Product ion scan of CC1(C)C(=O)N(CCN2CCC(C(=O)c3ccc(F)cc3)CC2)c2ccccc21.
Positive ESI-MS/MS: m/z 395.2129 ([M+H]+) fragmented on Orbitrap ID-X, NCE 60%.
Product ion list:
mz,intensity
118.0652,13
123.0242,3
130.0654,2
131.0731,6
132.0809,5
144.0810,4
145.0888,20
160.1122,100
173.0839,7
188.1072,75
234.1294,3
